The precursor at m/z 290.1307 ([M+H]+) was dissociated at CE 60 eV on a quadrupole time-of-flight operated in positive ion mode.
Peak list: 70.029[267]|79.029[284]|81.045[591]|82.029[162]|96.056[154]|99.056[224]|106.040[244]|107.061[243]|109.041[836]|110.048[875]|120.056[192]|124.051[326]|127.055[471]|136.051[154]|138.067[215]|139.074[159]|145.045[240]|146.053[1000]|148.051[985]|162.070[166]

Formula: C15H16FN3O2
Groups: alcohol; methoxy; benzene ring; pyrrolidine; pyrimidine; aryl fluoride
Smiles: COc1ccnc(N2CC(O)CC2c2ccc(F)cc2)n1
